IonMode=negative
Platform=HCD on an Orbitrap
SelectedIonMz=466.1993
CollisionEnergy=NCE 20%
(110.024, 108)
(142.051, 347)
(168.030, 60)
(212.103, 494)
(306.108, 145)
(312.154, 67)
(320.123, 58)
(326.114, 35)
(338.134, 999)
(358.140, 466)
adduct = [M-H]-
candidate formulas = C22H30FN3O7 (-0.4 ppm), C22H36ClF2NO3S (-1.4 ppm), C22H33ClF3NO4 (+3.3 ppm), C26H30FN3O2S (+4.9 ppm); 98 CHNOPSFCl formulas within 5 ppm
formula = C22H30FN3O7
rdbe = 9
smiles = O=C(NC(C)C(=O)NC(CC(=O)OC)C(=O)CF)C(NC(=O)OCc1ccccc1)C(C)C
